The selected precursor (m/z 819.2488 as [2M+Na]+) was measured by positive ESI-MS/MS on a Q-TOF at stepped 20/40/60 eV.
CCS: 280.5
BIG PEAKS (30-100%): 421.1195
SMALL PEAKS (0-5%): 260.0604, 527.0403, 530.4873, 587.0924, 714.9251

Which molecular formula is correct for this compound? C21H22N2O4S. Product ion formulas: 421.1195 C21H22N2NaO4S+.
